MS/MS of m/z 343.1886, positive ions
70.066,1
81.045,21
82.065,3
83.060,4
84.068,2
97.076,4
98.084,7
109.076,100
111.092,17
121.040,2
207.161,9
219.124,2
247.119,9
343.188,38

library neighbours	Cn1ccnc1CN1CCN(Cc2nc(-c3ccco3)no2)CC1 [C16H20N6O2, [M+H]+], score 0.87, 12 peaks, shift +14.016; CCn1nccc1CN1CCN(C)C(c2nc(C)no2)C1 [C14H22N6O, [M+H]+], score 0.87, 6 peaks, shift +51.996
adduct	[M+H]+
neutral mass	342.1804
formula	C17H22N6O2
fragments	247.119 C12H15N4O2+; 207.161 C11H19N4+; 111.092 C6H11N2+; 109.076 C6H9N2+; 98.084 C5H10N2+; 97.076 C5H9N2+; 83.060 C4H7N2+; 81.045 C4H5N2+
rdbe	10
name	1-[(1-ethyl-1H-imidazol-2-yl)methyl]-4-{[3-(furan-2-yl)-1,2,4-oxadiazol-5-yl]methyl}piperazine
smiles	o1nc(-c2ccco2)nc1CN1CCN(Cc2nccn2CC)CC1
instrument	Bruker timsTOF Pro 2
collision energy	stepped 20/40/60 eV
ccs	180.9
